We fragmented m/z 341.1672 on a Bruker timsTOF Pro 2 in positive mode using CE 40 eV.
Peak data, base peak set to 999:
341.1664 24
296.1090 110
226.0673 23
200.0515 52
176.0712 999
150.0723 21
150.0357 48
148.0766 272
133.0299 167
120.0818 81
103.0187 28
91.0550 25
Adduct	[M+H]+
Formula	C20H21FN2O2
Smiles	C1C(C)Cc2cccc(F)c2N1C(=O)c1cccc(C(=O)N(C)C)c1
Name	3-(8-fluoro-3-methyl-1,2,3,4-tetrahydroquinoline-1-carbonyl)-N,N-dimethylbenzamide
